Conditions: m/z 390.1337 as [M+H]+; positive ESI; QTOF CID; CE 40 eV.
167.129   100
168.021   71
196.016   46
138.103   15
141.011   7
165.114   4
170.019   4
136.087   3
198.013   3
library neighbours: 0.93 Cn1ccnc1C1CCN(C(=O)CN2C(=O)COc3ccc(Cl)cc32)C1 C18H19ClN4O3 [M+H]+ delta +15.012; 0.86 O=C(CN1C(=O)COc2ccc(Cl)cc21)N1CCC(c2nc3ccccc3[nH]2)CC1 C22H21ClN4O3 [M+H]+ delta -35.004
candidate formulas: C18H20ClN5O3 (+2.5 ppm), C14H24ClF3N3O2P (+4.5 ppm), C13H29Cl2N5S2 (+5.9 ppm); 122 CHNOPSFCl formulas within 10 ppm
formula: C18H20ClN5O3
fragments: 196.016 C9H7ClNO2+; 168.021 C8H7ClNO+; 167.129 C8H15N4+; 165.114 C8H13N4+; 141.011 C7H6ClO+; 138.103 C7H12N3+; 136.087 C7H10N3+
groups: amide; lactam; benzene ring; piperidine; aryl chloride
smiles: Cc1nc(C2CCCN(C(=O)CN3C(=O)COc4ccc(Cl)cc43)C2)n[nH]1
